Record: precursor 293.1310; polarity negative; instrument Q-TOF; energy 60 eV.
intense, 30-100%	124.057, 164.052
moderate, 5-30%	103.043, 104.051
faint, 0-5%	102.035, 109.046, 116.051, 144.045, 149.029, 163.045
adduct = [M-H]-
precursor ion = C15H18FN2O3-
formula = C15H19FN2O3
rdbe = 7
smiles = Cc1ccc(NC(=O)CN2CCCC2(C)C(=O)O)c(F)c1
name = 1-{[(2-fluoro-4-methylphenyl)carbamoyl]methyl}-2-methylpyrrolidine-2-carboxylic acid
